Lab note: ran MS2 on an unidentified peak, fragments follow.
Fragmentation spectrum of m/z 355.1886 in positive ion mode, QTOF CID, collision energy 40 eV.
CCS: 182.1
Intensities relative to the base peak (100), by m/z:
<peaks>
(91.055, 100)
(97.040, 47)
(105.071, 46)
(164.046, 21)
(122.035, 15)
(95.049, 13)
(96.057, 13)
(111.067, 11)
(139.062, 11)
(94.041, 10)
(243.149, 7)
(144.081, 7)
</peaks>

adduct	[M+H]+
neutral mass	354.1804
precursor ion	C18H23N6O2+
fragments	122.035 C5H4N3O+; 111.067 C4H7N4+; 97.040 C4H5N2O+; 95.049 C6H7O+; 91.055 C7H7+
diagnostic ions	91.055 = benzyl/tropylium
formula	C18H22N6O2
rdbe	11
groups	amide, benzene ring
smiles	Cc1nc(Cn2cc(C(=O)NCC(C)(C)Cc3ccccc3)nn2)no1
